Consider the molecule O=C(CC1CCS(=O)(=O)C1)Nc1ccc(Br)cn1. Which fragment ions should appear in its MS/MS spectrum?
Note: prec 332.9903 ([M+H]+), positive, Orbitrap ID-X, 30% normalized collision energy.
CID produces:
69.070 4
98.096 9
133.031 40
161.026 100
172.971 66
238.981 3
332.990 7
